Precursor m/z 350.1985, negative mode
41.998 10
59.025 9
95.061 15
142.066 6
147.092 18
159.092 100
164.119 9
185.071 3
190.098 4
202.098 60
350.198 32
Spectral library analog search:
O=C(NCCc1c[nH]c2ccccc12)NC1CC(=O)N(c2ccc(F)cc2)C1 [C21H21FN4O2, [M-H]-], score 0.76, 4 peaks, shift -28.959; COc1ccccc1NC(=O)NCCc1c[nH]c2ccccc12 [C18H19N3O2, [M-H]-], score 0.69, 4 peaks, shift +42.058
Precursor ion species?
[M-H]-
Neutral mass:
351.2059
Which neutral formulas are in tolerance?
C12H26F5N5O (+0.1 ppm), C20H25N5O (-0.4 ppm), C12H27ClFN9 (-1.2 ppm), C12H29N7O3S (+1.5 ppm), C17H26FN5O2 (-3.6 ppm); 11 CHNOPSFCl formulas within 5 ppm
Chemical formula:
C20H25N5O
Structure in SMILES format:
c1cccc2c(CCNC(=O)N3CCCC3c3c(C)n[nH]c3C)c[nH]c12
Instrument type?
Orbitrap ID-X
CE:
NCE 30%
